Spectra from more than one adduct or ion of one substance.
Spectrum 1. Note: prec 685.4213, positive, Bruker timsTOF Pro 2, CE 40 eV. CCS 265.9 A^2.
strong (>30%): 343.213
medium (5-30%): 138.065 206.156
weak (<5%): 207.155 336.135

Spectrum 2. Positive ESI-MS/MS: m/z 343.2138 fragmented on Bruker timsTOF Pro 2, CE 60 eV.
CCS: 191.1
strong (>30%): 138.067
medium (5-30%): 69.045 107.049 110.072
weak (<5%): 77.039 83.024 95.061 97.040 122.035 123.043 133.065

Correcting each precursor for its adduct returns 342.2070 from 685.4213 as [2M+H]+; 342.2065 from 343.2138 as [M+H]+.
Formula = C19H26N4O2
Fragments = from the [M+H]+ precursor, 138.067 C6H8N3O+, 110.072 C5H8N3+, 107.049 C7H7O+, 95.061 C5H7N2+, 69.045 C3H5N2+
Smiles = Cc1cc(NC(=O)N2CCC(CCc3ccc(O)cc3)CC2)n(C)n1
